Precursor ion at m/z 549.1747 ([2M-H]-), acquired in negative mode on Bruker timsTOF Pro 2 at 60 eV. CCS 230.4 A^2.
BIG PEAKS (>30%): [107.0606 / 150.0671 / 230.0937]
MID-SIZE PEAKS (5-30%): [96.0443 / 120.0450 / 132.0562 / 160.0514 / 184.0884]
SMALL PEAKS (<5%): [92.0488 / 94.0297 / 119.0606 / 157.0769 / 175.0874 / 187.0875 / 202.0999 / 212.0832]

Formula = C13H13N3O4
Precursor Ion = C26H25N6O8-
Smiles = N(Cc1ccc(C(=O)O)o1)C(=O)c1cc(C2CC2)[nH]n1
